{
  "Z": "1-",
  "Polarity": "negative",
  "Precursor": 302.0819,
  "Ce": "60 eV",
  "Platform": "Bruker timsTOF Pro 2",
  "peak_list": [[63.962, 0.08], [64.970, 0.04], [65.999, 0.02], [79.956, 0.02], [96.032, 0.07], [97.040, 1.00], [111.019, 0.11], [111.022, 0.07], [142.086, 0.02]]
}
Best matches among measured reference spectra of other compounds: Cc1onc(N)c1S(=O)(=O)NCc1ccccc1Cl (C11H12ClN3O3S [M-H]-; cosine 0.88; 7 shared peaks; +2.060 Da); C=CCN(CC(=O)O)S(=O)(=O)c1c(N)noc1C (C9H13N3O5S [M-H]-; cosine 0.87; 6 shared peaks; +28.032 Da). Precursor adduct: [M-H]-. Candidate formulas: C17H15F2NS (-0.5 ppm), C7H13F4N7S (+0.8 ppm), C11H17N3O5S (+0.9 ppm), C10H20Cl2FN3O2 (-8.2 ppm); 54 CHNOPSFCl formulas within 10 ppm. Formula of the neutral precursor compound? C11H17N3O5S. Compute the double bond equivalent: 5. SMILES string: Cc1onc(N)c1S(=O)(=O)N1C(C(=O)O)CCC1(C)C.
